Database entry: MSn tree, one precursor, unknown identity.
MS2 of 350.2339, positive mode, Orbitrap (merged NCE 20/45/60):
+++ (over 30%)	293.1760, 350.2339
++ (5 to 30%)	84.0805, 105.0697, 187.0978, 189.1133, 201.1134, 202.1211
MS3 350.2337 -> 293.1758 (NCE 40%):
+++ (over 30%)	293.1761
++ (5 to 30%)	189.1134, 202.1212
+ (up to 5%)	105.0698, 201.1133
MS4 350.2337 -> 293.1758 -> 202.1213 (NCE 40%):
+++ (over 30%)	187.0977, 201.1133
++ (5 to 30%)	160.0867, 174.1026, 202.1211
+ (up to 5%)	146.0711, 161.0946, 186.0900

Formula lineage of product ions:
C21H28N5+ -(C3H7N)-> C18H21N4+ -(C7H7)-> C11H14N4+
ADDUCT: [M+H]+
FORMULA: C21H27N5
SMILES: Cc1c(C)n(CCc2ccccc2)c2ncnc(N3CCN(C)CC3)c12
